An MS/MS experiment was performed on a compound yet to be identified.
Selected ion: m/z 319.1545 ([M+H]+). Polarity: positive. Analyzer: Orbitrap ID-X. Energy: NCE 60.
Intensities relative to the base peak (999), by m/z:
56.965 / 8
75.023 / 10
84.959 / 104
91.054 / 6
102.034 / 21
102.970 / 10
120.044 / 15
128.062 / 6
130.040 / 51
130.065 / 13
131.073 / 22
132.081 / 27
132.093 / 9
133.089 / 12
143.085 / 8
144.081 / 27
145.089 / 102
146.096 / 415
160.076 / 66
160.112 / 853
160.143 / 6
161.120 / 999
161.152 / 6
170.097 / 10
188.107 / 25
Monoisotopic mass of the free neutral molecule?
318.1481
Composition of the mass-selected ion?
C19H19N4O+
Determine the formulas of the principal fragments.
161.120 C11H15N+; 160.112 C11H14N+; 160.076 C10H10NO+; 146.096 C10H12N+; 145.089 C10H11N+
The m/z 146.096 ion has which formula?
C10H12N+
m/z 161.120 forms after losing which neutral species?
C8H4N3O
Anyone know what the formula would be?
C19H18N4O
How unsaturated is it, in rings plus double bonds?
13
Groups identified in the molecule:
amide, benzene ring
Which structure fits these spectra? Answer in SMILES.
Cc1cc(C)c2c(c1)CCCN2C(=O)c1nnc2ccccc2n1
